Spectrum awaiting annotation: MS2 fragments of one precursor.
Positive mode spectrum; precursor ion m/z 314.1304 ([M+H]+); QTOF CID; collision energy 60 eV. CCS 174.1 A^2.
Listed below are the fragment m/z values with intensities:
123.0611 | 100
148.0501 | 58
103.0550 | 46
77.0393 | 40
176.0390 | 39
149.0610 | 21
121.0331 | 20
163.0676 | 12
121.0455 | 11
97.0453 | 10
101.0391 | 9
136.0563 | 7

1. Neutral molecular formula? C17H16FN3O2
2. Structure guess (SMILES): Cc1cc(F)ccc1Cc1noc(-c2noc3c2CCCC3)n1
